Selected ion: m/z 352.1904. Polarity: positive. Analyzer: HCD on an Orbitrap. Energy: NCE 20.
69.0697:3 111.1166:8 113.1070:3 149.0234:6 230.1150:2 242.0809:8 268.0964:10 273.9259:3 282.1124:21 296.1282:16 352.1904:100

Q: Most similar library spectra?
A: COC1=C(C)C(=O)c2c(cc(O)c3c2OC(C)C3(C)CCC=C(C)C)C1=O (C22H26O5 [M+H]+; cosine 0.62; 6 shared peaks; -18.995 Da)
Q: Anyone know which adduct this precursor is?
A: [M+H]+
Q: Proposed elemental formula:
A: C22H25NO3
Q: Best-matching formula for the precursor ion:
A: C22H26NO3+
Q: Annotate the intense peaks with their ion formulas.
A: 296.1282 C18H18NO3+; 282.1124 C17H16NO3+; 268.0964 C16H14NO3+; 242.0809 C14H12NO3+; 149.0234 C8H5O3+; 111.1166 C8H15+
Q: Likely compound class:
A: Tetralins
Q: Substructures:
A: carboxylic acid; amide; benzene ring
Q: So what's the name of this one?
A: Tamibarotene
Q: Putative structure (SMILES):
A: CC1(C)CCC(C)(C)c2cc(NC(=O)c3ccc(C(=O)O)cc3)ccc21
